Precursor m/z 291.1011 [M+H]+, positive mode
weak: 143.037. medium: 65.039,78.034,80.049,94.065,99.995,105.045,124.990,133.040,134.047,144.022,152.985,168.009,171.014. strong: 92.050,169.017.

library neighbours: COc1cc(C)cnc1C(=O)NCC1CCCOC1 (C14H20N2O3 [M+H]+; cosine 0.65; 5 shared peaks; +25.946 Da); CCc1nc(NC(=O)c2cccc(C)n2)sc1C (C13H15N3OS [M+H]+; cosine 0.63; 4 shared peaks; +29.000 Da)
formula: C14H15ClN4O
precursor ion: C14H16ClN4O+
fragments: 169.017 C7H6ClN2O+; 105.045 C6H5N2+; 92.050 C6H6N+
rdbe: 9
smiles: Cc1nccc(NC(=O)N(C)Cc2cccnc2)c1Cl
instrument: Bruker timsTOF Pro 2
collision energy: 60 eV
ccs: 164.9
